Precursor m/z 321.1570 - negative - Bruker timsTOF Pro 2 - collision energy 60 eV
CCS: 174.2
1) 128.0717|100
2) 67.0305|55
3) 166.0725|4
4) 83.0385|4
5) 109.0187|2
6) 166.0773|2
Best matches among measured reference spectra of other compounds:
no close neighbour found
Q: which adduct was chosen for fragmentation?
[M-H]-
Formula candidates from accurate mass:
C15H22N4O4 (+0.5 ppm), C15H25ClF2N2O (+6.0 ppm), C13H19FN8O (-7.2 ppm), C15H22F4N2O (-7.9 ppm); 27 CHNOPSFCl formulas within 10 ppm
Suggest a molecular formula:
C15H22N4O4
Fragment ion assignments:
128.0717 C6H10NO2-, 67.0305 C3H3N2-
Assigned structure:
CC(C(=O)N(C)CC(=O)N1CCC(C(=O)O)CC1)n1cccn1
What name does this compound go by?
1-{2-[N-methyl-2-(1H-pyrazol-1-yl)propanamido]acetyl}piperidine-4-carboxylic acid
